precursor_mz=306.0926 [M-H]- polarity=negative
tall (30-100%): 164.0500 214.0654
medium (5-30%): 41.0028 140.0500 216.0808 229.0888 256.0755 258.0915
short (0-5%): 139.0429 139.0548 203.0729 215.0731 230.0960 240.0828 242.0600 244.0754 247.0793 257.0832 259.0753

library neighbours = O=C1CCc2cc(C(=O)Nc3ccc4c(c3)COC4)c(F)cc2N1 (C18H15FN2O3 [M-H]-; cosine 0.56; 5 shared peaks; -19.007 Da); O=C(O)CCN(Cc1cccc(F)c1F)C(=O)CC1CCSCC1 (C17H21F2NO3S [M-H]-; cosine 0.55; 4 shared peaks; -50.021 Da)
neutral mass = 307.1009
formula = C19H14FNO2
fragments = 258.0915 C18H12NO-; 247.0793 C17H10FN-; 230.0960 C17H12N-; 229.0888 C17H11N-; 216.0808 C16H10N-; 214.0654 C16H8N-; 140.0500 C10H6N-; 41.0028 C2HO-
smiles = N#CCc1ccccc1C#Cc1ccc(CCC(=O)O)c(F)c1
instrument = Orbitrap ID-X
collision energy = NCE 60
